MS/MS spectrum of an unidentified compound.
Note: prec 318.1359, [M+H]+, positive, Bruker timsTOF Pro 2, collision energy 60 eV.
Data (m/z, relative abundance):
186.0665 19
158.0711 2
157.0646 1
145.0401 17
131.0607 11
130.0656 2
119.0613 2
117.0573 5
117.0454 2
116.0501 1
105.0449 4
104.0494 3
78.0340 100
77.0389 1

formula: C18H15N5O
smiles: Cc1c(C(=O)Nc2cccc3[nH]ccc23)cnn1-c1ccccn1
